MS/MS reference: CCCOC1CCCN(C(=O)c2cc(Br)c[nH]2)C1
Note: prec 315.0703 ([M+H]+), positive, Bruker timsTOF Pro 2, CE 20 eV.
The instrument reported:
tall at m/z 84.081; 144.139.
medium at m/z 128.071; 170.118; 255.013; 315.070.
short at m/z 112.076.
